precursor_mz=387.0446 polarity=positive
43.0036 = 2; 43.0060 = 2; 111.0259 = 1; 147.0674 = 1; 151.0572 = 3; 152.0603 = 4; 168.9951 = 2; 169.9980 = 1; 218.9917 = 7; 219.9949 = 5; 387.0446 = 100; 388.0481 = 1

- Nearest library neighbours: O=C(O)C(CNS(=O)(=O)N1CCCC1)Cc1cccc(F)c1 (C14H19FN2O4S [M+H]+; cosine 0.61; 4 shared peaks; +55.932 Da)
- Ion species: [M+H]+
- What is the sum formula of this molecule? C17H15BrN4O2
- Putative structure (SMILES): O=C(Cn1c2c(c(=O)n3ncnc13)CCCC2)c1ccc(Br)cc1
- Assigned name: 4-[2-(4-bromophenyl)-2-oxoethyl]-5,6,7,8-tetrahydro[1,2,4]triazolo[5,1-b]quinazolin-9(4H)-one
- Instrument: Orbitrap ID-X
- Energy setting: 20% (normalized)
